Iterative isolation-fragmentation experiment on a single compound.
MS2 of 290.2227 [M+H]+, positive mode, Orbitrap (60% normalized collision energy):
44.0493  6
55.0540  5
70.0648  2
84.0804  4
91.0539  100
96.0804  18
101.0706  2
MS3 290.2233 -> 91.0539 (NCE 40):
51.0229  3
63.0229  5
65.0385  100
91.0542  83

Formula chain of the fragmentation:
C17H28N3O+ -(C10H21N3O)-> C7H7+
Formula: C17H27N3O
Smiles: CCC(NC1CCN(CC(=O)NC)CC1)c1ccccc1
